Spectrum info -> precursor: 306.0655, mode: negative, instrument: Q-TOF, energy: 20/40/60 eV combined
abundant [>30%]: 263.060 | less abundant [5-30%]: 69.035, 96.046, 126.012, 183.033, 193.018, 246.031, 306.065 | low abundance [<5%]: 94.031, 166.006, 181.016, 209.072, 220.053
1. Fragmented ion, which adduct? [M-H]-
2. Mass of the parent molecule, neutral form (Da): 307.0724
3. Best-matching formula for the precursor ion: C14H13ClN3O3-
4. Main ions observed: 263.060 C13H12ClN2O2-, 193.018 C9H6ClN2O-, 183.033 C8H8ClN2O-, 96.046 C5H6NO-, 69.035 C4H5O-
5. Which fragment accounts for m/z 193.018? C9H6ClN2O-
6. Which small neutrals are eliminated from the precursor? CHNO (isocyanic acid) to 263.060
7. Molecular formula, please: C14H14ClN3O3
8. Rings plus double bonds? 9
9. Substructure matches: amide; imide; aniline nitrogen; urea; benzene ring; furan; aryl chloride
10. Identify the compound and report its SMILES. NC(=O)NC(=O)CN(Cc1ccco1)c1ccc(Cl)cc1
11. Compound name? {2-[(4-chlorophenyl)[(furan-2-yl)methyl]amino]acetyl}urea
